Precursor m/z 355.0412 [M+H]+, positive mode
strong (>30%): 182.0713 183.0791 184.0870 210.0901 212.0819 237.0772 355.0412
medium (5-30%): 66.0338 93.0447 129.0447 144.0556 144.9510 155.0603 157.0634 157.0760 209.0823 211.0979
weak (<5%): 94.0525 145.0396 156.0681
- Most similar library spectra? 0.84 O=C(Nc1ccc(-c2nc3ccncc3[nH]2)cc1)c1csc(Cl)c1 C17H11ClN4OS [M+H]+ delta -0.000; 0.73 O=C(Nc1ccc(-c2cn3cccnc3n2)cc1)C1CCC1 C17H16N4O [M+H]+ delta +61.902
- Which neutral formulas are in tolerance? C13H16ClFO6S (-0.3 ppm), C17H11ClN4OS (-0.8 ppm), C8H19ClN2O7S2 (+4.8 ppm), C14H11FN2O6S (+4.9 ppm); 78 CHNOPSFCl formulas within 5 ppm
- Formula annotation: C17H11ClN4OS
- Precursor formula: C17H12ClN4OS+
- Output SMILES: O=C(Nc1ccc(-c2nc3ccncc3[nH]2)cc1)c1cc(Cl)cs1
- Instrument: Orbitrap ID-X, MSn scans merged into one pseudo-MS2
- CE: merged NCE 20/40/60
